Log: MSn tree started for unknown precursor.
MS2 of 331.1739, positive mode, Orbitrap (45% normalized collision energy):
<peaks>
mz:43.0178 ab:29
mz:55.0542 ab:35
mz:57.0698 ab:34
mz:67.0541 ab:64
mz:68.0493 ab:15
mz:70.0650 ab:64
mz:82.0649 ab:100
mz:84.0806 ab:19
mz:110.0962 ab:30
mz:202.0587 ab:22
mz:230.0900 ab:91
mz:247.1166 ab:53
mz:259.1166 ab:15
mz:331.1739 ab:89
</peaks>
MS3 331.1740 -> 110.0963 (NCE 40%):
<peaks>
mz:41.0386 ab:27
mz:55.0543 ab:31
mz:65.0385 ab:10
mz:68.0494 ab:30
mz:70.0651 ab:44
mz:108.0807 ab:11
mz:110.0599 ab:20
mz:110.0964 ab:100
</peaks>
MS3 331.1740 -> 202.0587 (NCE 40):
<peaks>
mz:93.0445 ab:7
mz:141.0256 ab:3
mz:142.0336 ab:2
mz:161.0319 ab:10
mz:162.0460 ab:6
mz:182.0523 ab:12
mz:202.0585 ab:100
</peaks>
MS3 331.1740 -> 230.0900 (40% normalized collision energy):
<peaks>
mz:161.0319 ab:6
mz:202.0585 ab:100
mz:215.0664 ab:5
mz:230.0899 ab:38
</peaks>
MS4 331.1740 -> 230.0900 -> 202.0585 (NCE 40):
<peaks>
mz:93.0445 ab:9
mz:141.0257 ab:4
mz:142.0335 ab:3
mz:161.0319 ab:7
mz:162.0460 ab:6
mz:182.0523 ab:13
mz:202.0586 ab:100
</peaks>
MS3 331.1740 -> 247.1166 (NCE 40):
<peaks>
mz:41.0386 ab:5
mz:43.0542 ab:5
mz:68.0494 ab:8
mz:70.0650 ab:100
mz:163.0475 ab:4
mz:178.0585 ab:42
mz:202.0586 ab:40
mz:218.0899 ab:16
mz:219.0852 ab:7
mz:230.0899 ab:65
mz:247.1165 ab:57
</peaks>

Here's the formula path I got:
C15H22F3N4O+ -(C8H10F3N3O)-> C7H12N+
C15H22F3N4O+ -(C7H15NO)-> C8H7F3N3+
C15H22F3N4O+ -(C5H11NO)-> C10H11F3N3+ -(C2H4)-> C8H7F3N3+
C15H22F3N4O+ -(C5H8O)-> C10H14F3N4+
{"adduct": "[M+H]+", "formula": "C15H21F3N4O", "smiles": "Cc1nc(NC2CCN(C3CCOCC3)C2)cc(C(F)(F)F)n1", "name": "2-methyl-N-[1-(oxan-4-yl)pyrrolidin-3-yl]-6-(trifluoromethyl)pyrimidin-4-amine"}
